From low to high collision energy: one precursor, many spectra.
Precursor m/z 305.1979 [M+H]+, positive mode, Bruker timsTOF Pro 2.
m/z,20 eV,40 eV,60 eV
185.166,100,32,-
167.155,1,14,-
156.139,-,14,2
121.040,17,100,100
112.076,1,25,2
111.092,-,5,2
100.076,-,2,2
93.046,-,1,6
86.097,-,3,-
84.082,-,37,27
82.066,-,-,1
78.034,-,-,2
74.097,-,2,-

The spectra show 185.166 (C10H21N2O+) as the strongest signal at low energy, with 121.040 (C6H5N2O+) taking its place at high energy.
Question: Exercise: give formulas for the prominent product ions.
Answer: 185.166 C10H21N2O+; 167.155 C10H19N2+; 156.139 C9H18NO+; 121.040 C6H5N2O+; 112.076 C6H10NO+; 84.082 C5H10N+
Question: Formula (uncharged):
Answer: C16H24N4O2
Question: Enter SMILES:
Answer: CC(C)CNC(=O)C1CCCN(C(=O)Nc2ccncc2)C1
